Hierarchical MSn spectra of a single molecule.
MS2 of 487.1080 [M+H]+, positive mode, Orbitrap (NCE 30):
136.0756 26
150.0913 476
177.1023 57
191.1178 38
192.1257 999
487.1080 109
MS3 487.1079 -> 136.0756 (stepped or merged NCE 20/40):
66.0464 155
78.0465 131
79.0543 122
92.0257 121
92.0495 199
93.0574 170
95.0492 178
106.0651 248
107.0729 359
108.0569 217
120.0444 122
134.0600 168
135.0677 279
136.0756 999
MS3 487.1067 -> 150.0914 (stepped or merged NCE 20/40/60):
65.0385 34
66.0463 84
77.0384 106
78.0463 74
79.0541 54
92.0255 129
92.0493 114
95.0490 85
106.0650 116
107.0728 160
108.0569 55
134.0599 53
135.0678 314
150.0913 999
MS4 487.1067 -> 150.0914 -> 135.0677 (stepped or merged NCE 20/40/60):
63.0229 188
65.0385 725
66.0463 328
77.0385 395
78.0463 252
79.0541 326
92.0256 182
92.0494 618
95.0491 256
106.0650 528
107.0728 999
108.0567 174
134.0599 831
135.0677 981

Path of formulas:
C20H22F3N4O3S2+ -(C12H12F3N3O2S2)-> C8H10NO+
C20H22F3N4O3S2+ -(C11H10F3N3O2S2)-> C9H12NO+ -(CH3)-> C8H9NO+
1. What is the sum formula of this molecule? C20H21F3N4O3S2
2. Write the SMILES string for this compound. COc1cccc(N2CCN(S(=O)(=O)c3cc(-c4cc(C(F)(F)F)[nH]n4)sc3C)CC2)c1
3. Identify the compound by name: 1-(3-METHOXYPHENYL)-4-({2-METHYL-5-[5-(TRIFLUOROMETHYL)-1H-PYRAZOL-3-YL]THIOPHEN-3-YL}SULFONYL)PIPERAZINE
